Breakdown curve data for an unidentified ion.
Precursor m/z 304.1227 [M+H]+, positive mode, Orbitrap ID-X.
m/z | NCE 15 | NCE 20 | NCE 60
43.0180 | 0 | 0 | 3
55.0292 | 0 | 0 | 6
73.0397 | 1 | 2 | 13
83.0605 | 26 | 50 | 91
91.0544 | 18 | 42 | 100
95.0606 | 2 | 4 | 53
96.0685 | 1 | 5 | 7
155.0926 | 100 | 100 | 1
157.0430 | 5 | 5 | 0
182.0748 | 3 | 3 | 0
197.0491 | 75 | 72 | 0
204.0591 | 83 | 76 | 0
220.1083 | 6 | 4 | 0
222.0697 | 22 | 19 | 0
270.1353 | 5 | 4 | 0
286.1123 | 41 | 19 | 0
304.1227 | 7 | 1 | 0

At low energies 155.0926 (C6H11N4O+) dominates the spectrum; 91.0544 (C7H7+) does so at high energies.
Anyone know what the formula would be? C14H17N5OS. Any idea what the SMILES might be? Cc1ccn(CC(=O)NNC(=S)NCc2ccccc2)n1.
